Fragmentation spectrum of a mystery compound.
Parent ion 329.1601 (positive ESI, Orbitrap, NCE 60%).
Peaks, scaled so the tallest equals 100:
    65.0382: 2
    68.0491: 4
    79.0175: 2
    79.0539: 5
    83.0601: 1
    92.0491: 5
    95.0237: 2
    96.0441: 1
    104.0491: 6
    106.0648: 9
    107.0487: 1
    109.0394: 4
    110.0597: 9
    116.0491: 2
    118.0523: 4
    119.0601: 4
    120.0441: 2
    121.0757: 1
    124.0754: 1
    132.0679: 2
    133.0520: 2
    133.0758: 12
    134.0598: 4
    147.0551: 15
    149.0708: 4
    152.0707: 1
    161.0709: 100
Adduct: [M+H]+
Neutral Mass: 328.1535
Formula: C17H20N4O3
Rdbe: 10
Groups: amide; furan; pyrazole
Smiles: Cc1noc(C)c1CCC(=O)NCc1ccc(-c2ccnn2C)o1
